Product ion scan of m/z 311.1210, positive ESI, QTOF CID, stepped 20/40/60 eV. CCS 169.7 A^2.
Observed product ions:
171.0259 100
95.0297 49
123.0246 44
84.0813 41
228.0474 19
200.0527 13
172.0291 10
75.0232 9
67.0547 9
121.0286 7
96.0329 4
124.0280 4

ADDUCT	[M+H]+
FORMULA	C15H16F2N2O3
NAME	N-(2-{5-azaspiro[2.3]hexan-5-yl}-2-oxoethyl)-2-(difluoromethoxy)benzamide
SMILES	O=C(NCC(=O)N1CC2(CC2)C1)c1ccccc1OC(F)F
